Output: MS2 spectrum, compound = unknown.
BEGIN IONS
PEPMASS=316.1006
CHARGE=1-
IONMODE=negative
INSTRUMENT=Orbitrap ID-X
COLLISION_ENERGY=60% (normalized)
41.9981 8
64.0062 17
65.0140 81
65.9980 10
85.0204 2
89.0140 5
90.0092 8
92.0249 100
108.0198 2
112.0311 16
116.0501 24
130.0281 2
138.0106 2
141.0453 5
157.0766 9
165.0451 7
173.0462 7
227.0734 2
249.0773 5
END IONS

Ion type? [M-H]-. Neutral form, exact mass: 317.1088. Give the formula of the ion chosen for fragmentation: C15H12F2N5O-. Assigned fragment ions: 157.0766 C10H9N2-, 112.0311 C4H3FN3-, 92.0249 C4H2N3-, 65.0140 C3HN2-, 64.0062 C3N2-. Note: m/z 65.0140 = C3HN2-. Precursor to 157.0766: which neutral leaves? C5H3F2N3O. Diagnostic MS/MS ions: 41.9981 = cyanate. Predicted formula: C15H13F2N5O. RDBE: 11. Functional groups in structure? amide, benzene ring, pyrazole. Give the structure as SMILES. n1(C(F)F)cc(NC(=O)c2cn(-c3ccccc3)nc2C)cn1.
